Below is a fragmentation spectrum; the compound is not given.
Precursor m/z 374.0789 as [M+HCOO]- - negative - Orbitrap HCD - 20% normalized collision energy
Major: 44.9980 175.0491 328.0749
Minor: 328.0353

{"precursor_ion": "C15H15F3N3O3S-", "formula": "C14H14F3N3OS", "groups": "amide, thiophene, pyrazole, trifluoromethyl", "smiles": "O=C(NCCn1nc(C(F)(F)F)cc1C1CC1)c1ccsc1"}
